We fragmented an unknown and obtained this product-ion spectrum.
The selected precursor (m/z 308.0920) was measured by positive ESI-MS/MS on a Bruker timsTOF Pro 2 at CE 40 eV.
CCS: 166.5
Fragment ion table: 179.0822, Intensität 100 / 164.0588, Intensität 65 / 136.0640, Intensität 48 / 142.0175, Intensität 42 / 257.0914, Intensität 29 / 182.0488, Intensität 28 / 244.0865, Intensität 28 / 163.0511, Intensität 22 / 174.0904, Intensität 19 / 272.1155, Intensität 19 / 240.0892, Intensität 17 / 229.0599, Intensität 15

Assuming [M+H]+, what neutral mass results? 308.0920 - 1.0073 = 307.0847 Da.
Formula: C13H14ClN5O2, +3.7 ppm, RDBE 9 (one of 54 candidates at 10 ppm).
Which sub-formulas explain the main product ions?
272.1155 C13H14N5O2+, loss of hydrogen chloride (ClH)
257.0914 C12H11N5O2+, loss of CH4Cl
229.0599 C10H7N5O2+, loss of C3H8Cl
182.0488 C8H9ClN3+, loss of C5H6N2O2
179.0822 C9H11N2O2+, loss of C4H4ClN3
163.0511 C8H7N2O2+, loss of C5H8ClN3
142.0175 C5H5ClN3+, loss of C8H10N2O2
Substructure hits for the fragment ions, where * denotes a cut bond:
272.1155 *c1cncnc1N1CCCC1c1ncc(OC)c(=O)[nH]1
257.0914 *Oc1cnc(C2CCCN2c2ncncc2*)[nH]c1=O
182.0488 *C1CCCN1c1ncncc1Cl
179.0822 *CCCC(*)c1ncc(OC)c(=O)[nH]1
The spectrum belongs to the C13H14ClN5O2 compound COc1cnc(C2CCCN2c2ncncc2Cl)[nH]c1=O.
